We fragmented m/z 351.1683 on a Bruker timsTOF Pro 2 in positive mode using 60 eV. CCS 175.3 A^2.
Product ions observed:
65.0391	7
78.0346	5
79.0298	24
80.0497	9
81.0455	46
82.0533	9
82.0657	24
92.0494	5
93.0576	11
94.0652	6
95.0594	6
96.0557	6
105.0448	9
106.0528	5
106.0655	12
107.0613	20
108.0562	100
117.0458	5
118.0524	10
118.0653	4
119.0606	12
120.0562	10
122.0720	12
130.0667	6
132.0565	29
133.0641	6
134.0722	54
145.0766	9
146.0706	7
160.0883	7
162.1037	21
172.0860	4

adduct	[M+H]+
neutral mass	350.1604
candidate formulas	C17H18N8O (+1.9 ppm), C18H32Cl2S (+2.4 ppm), C14H28ClN4O2P (-8.0 ppm); 56 CHNOPSFCl formulas within 10 ppm
formula	C17H18N8O
rdbe	13
smiles	O=C(Nc1ccc(-c2nnn[nH]2)cc1)C1CCN(c2cnccn2)CC1
